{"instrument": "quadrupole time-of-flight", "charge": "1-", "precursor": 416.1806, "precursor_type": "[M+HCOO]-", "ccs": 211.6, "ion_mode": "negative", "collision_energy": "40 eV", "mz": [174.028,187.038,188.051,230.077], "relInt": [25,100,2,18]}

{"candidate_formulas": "C18H24F3N3O2 (+0.9 ppm), C14H26N7O3P (-2.9 ppm), C16H29F3NO3P (-3.6 ppm), C13H31ClN5O3P (-7.8 ppm); 58 CHNOPSFCl formulas within 10 ppm", "formula": "C18H24F3N3O2", "precursor_ion": "C19H25F3N3O4-", "fragments": "187.038 C9H6F3O-", "name": "N-[(piperidin-3-yl)methyl]-2-[4-(trifluoromethyl)phenyl]morpholine-4-carboxamide", "smiles": "O=C(NCC1CCCNC1)N1CCOC(c2ccc(C(F)(F)F)cc2)C1"}
